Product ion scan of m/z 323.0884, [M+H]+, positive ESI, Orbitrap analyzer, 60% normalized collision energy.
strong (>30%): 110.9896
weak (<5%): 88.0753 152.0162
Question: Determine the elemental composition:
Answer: C15H18N2O2S2
Question: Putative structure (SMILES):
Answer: O=C(NCC(c1cccs1)N1CCOCC1)c1cccs1
